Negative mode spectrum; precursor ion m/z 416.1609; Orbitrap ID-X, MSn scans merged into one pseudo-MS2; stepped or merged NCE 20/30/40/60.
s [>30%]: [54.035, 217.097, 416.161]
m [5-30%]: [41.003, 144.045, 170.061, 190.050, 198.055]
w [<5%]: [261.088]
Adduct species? [M-H]-
Monoisotopic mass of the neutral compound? 417.1689
Possible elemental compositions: C14H21F2N9O4 (-0.7 ppm), C24H23N3O4 (-1.6 ppm), C12H26F2N7O5P (-4.6 ppm); 66 CHNOPSFCl formulas within 5 ppm
What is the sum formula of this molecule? C24H23N3O4
Annotate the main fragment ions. 217.097 C12H13N2O2-, 198.055 C12H8NO2-, 170.061 C11H8NO-, 41.003 C2HO-
IHD? 15
Q: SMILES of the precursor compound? COc1ccc(OC)c(-c2cc(C(=O)NCc3ccc(-c4ccoc4)cc3)n(C)n2)c1
